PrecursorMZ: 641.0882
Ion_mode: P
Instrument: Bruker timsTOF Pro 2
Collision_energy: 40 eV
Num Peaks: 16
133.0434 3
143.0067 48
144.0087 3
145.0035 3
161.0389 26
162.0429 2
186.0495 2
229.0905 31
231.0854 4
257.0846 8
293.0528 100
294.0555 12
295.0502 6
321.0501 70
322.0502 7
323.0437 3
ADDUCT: [2M+H]+
FORMULA: C12H14ClFN2O3S
FRAGMENTS: 133.0434 C4H9N2OS+
SMILES: c1(F)ccc(CS(=O)(=O)N2CCNC(=O)C2C)cc1Cl
